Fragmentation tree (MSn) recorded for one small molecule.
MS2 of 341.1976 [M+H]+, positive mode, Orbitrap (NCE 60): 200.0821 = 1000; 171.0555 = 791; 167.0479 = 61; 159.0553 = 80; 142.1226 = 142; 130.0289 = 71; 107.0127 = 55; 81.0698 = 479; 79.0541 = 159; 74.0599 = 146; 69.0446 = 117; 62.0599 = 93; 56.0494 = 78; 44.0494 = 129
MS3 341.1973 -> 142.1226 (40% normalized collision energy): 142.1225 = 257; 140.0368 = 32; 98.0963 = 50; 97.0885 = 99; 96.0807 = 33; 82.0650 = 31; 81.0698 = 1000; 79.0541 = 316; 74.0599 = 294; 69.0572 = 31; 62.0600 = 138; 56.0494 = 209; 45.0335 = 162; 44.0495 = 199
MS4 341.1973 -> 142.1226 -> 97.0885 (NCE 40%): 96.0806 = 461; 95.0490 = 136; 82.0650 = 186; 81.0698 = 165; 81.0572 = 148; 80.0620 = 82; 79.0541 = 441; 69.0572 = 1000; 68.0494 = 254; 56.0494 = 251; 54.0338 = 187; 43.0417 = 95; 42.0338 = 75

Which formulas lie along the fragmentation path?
C19H25N4O2+ -(C11H9N3O)-> C8H16NO+ -(C2H5O)-> C6H11N+
What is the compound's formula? C19H24N4O2
Deduced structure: Cn1cc(NC(=O)N2CCOC3(CCCC3)C2)c(-c2ccccc2)n1
Compound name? N-(1-methyl-3-phenyl-1H-pyrazol-4-yl)-6-oxa-9-azaspiro[4.5]decane-9-carboxamide
